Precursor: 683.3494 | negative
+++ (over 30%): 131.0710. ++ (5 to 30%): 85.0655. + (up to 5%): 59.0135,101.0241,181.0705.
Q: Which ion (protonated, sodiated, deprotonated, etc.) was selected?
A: [M+HCOO]-
Q: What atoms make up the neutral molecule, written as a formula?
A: C30H54O14
Q: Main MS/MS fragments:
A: 131.0710 C6H11O3-; 85.0655 C5H9O-
Q: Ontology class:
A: Depsipeptides
Q: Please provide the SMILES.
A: OC(C(O)COC(=O)C(OC(=O)C(OC(=O)C(OC(=O)C(O)C(C)CC)C(C)CC)C(C)CC)C(C)CC)C(O)C(O)CO
Q: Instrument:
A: Orbitrap ID-X
Q: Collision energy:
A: 60% (normalized)
